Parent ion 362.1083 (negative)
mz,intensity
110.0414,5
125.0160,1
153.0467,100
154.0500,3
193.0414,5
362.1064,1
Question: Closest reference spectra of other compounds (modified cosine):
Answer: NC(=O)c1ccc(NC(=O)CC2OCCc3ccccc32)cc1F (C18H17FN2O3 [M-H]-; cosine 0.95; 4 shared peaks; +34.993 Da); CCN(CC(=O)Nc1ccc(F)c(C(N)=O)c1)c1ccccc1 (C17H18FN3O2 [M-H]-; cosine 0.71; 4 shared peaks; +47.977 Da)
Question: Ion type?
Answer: [M-H]-
Question: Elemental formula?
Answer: C18H19ClFN3O2
Question: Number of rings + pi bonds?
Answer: 10
Question: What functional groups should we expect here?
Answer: amide, tertiary amine, benzene ring, aryl fluoride, aryl chloride
Question: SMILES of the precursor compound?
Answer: CCN(CC(=O)Nc1ccc(F)c(C(N)=O)c1)Cc1ccc(Cl)cc1
Question: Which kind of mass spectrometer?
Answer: Bruker timsTOF Pro 2
Question: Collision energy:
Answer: 40 eV
Question: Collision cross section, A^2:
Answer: 191.5
